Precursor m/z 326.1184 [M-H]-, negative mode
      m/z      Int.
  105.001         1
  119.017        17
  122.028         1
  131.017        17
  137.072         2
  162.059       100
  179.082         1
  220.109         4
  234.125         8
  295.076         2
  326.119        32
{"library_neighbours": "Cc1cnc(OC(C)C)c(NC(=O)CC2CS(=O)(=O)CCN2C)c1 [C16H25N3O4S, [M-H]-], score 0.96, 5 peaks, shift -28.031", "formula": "C14H21N3O4S", "smiles": "COc1ccc(NC(=O)CC2CS(=O)(=O)CCN2C)c(C)n1", "instrument": "Bruker timsTOF Pro 2", "collision_energy": "20 eV", "ccs": "179.6"}
